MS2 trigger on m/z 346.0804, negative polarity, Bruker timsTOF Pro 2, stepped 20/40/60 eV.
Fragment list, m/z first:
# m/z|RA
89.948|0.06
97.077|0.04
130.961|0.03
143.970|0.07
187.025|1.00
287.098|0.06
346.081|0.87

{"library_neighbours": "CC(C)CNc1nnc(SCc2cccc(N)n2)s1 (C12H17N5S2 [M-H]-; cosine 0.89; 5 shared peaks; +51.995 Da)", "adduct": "[M-H]-", "formula": "C15H17N5OS2", "precursor_ion": "C15H16N5OS2-", "smiles": "CC(C)CNc1nnc(SCc2nnc(-c3ccccc3)o2)s1"}
